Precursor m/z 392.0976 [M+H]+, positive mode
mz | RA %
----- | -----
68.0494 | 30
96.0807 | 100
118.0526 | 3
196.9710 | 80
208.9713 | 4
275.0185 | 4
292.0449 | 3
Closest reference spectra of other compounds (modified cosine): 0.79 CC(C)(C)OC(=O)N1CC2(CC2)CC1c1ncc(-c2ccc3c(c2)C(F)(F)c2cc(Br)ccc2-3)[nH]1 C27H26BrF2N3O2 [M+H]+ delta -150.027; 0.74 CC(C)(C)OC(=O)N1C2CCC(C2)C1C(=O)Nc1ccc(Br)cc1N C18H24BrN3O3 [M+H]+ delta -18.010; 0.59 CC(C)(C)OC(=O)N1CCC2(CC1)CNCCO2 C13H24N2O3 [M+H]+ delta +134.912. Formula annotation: C18H22BrN3O2. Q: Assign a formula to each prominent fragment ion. 275.0185 C13H12BrN2+; 208.9713 C8H6BrN2+; 196.9710 C7H6BrN2+; 96.0807 C6H10N+; 68.0494 C4H6N+. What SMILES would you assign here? c1cc(Br)cc2[nH]c(C3C4CCC(C4)N3C(=O)OC(C)(C)C)nc12. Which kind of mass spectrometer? Orbitrap ID-X. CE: 60% (normalized).
